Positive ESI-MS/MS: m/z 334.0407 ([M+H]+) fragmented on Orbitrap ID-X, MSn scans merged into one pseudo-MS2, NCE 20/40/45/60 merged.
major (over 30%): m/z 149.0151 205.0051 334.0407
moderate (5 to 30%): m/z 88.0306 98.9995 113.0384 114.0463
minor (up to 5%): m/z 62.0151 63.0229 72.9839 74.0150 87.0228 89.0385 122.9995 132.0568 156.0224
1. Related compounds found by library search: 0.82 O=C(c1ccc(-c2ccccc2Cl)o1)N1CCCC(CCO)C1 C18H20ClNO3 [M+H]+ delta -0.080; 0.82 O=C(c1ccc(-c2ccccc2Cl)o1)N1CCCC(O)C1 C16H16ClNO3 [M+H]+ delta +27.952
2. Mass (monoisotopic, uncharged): 333.0339
3. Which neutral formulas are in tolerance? C15H12ClN3O2S (-1.4 ppm), C8H9ClFN9OS (+3.3 ppm), C23H8ClN (-3.3 ppm), C10H15ClF3N3S2 (-4.1 ppm); 44 CHNOPSFCl formulas within 5 ppm
4. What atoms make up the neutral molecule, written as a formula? C15H12ClN3O2S
5. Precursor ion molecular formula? C15H13ClN3O2S+
6. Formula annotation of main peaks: 205.0051 C11H6ClO2+, 149.0151 C9H6Cl+, 114.0463 C9H6+, 113.0384 C9H5+
7. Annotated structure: CCc1nnc(NC(=O)c2ccc(-c3ccccc3Cl)o2)s1
